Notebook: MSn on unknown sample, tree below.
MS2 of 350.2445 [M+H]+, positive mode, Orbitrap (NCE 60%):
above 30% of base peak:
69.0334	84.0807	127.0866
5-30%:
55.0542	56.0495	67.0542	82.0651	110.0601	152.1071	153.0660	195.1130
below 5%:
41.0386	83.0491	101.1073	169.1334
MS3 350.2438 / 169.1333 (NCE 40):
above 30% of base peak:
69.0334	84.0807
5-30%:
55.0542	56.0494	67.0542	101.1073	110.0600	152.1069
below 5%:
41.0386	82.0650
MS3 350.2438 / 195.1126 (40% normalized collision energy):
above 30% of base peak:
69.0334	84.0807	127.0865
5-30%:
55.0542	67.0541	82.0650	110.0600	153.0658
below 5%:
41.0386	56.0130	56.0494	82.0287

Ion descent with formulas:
C19H32N3O3+, minus C10H15NO2 gives C9H17N2O+
C19H32N3O3+, minus C9H17NO gives C10H15N2O2+
- Deduce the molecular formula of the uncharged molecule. C19H31N3O3
- Structure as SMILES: CC(C)(CNC(=O)NC1CCN(C(=O)C2CC2)CC1)C1=CCOCC1
